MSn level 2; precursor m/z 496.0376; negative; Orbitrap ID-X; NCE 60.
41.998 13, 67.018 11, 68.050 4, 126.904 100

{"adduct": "[M-H]-", "neutral_mass": "497.0448", "formula": "C19H20IN3O5", "precursor_ion": "C19H19IN3O5-", "fragments": "68.050 C4H6N-; 41.998 CNO-", "diagnostic_ions": "41.998 = cyanate", "smiles": "CCOC(=O)N1CCN(C(=O)c2cc(I)ccc2NC(=O)c2ccco2)CC1", "name": "ethyl 4-[2-(2-furoylamino)-5-iodobenzoyl]-1-piperazinecarboxylate"}
